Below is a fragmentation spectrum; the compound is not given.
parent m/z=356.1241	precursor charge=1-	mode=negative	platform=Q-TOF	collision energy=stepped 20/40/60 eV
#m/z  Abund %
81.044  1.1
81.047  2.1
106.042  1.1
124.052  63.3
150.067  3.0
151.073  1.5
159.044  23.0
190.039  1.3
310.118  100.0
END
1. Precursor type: [M+HCOO]-
2. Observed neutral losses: CH2O2 (formic acid from the adduct) to 310.118
3. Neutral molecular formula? C15H16F3N3O
4. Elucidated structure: CC(Cc1ccccc1C(F)(F)F)NC(=O)Cc1ncc[nH]1
